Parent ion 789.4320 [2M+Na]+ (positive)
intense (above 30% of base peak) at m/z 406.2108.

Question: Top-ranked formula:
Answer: C22H29N3O3
Question: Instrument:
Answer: Bruker timsTOF Pro 2
Question: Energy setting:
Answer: 40 eV
Question: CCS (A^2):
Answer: 284.4
